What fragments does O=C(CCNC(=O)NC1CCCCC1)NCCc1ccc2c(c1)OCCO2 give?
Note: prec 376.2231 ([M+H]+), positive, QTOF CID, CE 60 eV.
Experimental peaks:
# m/z	Rel. Int. %	ion
91.0548	17	C7H7+
107.0497	4	C7H7O+
117.0705	3	C9H9+
119.0496	9	C8H7O+
135.0444	2	C8H7O2+
163.0758	100	C10H11O2+
CCS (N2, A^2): 195.8
